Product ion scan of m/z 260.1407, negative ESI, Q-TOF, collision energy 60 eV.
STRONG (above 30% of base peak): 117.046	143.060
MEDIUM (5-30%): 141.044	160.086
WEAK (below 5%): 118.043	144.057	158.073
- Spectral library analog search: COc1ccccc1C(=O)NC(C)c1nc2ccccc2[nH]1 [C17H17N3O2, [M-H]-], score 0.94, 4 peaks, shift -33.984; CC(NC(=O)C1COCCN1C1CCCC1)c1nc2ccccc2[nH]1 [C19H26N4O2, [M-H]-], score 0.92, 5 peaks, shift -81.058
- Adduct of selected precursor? [M-H]-
- Predicted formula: C14H19N3O2
- Name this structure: N-[(1S)-1-(1H-1,3-benzodiazol-2-yl)ethyl]-3-hydroxy-3-methylbutanamide
- Report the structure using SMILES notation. CC(NC(=O)CC(C)(C)O)c1nc2ccccc2[nH]1
